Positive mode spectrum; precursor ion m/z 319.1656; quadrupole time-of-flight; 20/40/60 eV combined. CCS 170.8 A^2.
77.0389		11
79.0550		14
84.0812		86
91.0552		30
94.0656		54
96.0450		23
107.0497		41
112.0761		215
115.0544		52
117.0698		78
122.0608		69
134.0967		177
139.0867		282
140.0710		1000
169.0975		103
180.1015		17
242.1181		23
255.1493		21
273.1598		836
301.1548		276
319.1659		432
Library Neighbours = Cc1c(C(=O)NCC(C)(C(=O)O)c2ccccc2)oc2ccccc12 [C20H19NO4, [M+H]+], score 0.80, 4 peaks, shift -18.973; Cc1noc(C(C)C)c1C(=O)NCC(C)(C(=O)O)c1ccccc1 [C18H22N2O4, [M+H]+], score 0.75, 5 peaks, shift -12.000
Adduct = [M+H]+
Candidate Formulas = C10H22N8O2S (-1.0 ppm), C17H22N2O4 (+1.2 ppm), C12H23ClN6O2 (+3.8 ppm); 33 CHNOPSFCl formulas within 10 ppm
Formula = C17H22N2O4
Fragments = 273.1598 C16H21N2O2+, 140.0710 C7H10NO2+, 139.0867 C7H11N2O+
Groups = carboxylic acid; amide; lactam; benzene ring
Smiles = CN1CCC(C(=O)NCC(C)(C(=O)O)c2ccccc2)CC1=O
